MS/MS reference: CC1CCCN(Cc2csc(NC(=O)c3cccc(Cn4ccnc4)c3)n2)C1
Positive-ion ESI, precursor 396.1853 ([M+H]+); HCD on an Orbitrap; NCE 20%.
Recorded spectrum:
#m/z	Rel. Int. %
98.0961	3
231.0584	3
297.0806	22
328.1476	5
396.1851	100
